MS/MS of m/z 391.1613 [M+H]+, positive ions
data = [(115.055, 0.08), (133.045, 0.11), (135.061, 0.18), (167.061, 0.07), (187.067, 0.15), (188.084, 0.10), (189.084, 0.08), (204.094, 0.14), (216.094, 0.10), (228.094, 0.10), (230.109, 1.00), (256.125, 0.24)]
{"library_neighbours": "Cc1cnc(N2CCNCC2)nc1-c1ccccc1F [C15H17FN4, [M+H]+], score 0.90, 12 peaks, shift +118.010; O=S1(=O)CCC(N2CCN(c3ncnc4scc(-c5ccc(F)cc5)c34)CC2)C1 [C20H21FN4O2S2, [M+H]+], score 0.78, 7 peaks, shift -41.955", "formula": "C19H23FN4O2S", "fragments": "256.125 C15H15FN3+; 230.109 C13H13FN3+; 187.067 C11H8FN2+", "smiles": "C1CN(c2ncc(C)c(-c3ccccc3F)n2)CCN1C1CCS(=O)(=O)C1", "instrument": "Bruker timsTOF Pro 2", "collision_energy": "60 eV", "ccs": "187.7"}
